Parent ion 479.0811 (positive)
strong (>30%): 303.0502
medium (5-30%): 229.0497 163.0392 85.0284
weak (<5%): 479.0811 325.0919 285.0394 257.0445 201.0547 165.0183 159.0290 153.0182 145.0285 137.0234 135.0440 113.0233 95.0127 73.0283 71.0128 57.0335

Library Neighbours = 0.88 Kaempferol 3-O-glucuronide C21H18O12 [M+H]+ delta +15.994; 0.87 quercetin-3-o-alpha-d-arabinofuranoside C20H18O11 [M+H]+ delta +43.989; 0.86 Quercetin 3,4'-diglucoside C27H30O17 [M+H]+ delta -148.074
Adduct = [M+H]+
Neutral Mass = 478.0747
Formula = C21H18O13
Precursor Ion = C21H19O13+
Fragments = 303.0502 C15H11O7+, 163.0392 C9H7O3+, 159.0290 C6H7O5+, 153.0182 C7H5O4+, 85.0284 C4H5O2+
Neutral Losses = C6H8O6 (an anhydro-hexuronic acid) to 303.0502
Diagnostic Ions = 153.0182 = flavonoid A-ring RDA ion (1,3A+)
Class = Phenylpropanoids and polyketides > Flavonoids > Flavonoid glycosides
Np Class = Shikimates and Phenylpropanoids / Flavonoids
Smiles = O=C(O)C1OC(Oc2c(-c3ccc(O)c(O)c3)oc3cc(O)cc(O)c3c2=O)C(O)C(O)C1O
Name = quercetin 3-O-glucuronide
Instrument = Orbitrap ID-X
Collision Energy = NCE 15/20/60 merged
